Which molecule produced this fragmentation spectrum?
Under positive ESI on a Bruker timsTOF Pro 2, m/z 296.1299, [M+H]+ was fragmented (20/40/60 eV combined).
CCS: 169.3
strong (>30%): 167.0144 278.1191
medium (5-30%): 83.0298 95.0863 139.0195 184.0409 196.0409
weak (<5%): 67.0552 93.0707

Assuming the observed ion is [M+H]+, M is 296.1299 - 1.0073 = 295.1226 Da.
Searched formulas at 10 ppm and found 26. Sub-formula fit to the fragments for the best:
C8H18FN7O2S -0.2 ppm, 100%
C15H18FNO4 +2.2 ppm, 100%
C13H20F3NOS +2.9 ppm, 97%
C10H19ClFN5O2 +5.1 ppm, 97%
C18H17NO3 +6.0 ppm, 93%
Parsimony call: C15H18FNO4 (+2.2 ppm, RDBE 7) beats C8H18FN7O2S, which covers the fragments equally but needs more heteroatom kinds.
Key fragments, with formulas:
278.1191 C15H17FNO3+, loss of water (H2O)
196.0409 C9H7FNO3+, loss of C6H12O
184.0409 C8H7FNO3+, loss of C7H12O
167.0144 C8H4FO3+, loss of C7H15NO
95.0863 C7H11+, loss of C8H8FNO4
Substructure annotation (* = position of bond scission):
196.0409 *CNC(=O)c1ccc(C(=O)O)cc1F
184.0409 *NC(=O)c1ccc(C(=O)O)cc1F
167.0144 *C(=O)c1ccc(C(=O)O)cc1F
95.0863 *CC1CCCCC1*
The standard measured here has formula C15H18FNO4 and structure O=C(O)c1ccc(C(=O)NCC2CCCCC2O)c(F)c1.
